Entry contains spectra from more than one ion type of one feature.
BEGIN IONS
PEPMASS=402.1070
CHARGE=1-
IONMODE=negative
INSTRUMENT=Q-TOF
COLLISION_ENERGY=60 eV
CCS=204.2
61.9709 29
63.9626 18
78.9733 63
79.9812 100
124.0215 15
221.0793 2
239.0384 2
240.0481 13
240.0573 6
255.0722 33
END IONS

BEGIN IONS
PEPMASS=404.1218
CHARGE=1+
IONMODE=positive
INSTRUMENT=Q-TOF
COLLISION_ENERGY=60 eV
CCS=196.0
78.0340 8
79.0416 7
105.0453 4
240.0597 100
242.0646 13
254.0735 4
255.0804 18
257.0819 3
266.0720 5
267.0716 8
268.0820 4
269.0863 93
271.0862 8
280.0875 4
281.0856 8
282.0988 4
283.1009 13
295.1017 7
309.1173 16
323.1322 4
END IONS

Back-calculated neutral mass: 403.1143 from 402.1070 as [M-H]-; 403.1145 from 404.1218 as [M+H]+.
What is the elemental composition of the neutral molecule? C18H21N5O2S2
Exercise: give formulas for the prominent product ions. from the [M+H]+ precursor, 309.1173 C17H17N4S+; 283.1009 C15H15N4S+; 269.0863 C14H13N4S+; 267.0716 C11H15N4S2+; 240.0597 C13H10N3S+
Report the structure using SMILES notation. Cc1sc2nc(-c3cccnc3)nc(N3CCC(S(N)(=O)=O)CC3)c2c1C
